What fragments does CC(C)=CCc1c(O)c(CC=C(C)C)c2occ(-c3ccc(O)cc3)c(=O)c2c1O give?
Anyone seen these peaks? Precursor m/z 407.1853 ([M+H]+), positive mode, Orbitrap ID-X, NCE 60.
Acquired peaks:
s (over 30%): m/z 295.0602 [C17H11O5+]
m (5 to 30%): m/z 119.0491, 121.0284, 177.0184, 195.0289
w (up to 5%): m/z 109.0284, 211.0754 [C14H11O2+], 267.0652 [C16H11O4+]
